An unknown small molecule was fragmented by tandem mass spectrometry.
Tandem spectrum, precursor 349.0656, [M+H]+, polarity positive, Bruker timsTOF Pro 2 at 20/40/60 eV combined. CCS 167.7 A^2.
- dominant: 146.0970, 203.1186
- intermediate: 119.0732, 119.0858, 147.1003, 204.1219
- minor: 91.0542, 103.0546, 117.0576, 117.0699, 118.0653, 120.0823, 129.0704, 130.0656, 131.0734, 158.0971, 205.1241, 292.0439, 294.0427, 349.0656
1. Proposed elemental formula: C15H17BrN4O
2. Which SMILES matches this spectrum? O=C1NCCC1Nc1ccc(CCn2cc(Br)cn2)cc1
